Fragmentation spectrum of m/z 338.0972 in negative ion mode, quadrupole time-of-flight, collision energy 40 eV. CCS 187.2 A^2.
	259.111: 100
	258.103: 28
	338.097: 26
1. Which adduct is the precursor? [M-H]-
2. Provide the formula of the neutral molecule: C18H17N3O2S
3. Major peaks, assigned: 259.111 C17H13N3-; 258.103 C17H12N3-
4. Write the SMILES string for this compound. CS(=O)(=O)c1ccc2ncnc(Nc3ccc4c(c3)CCC4)c2c1
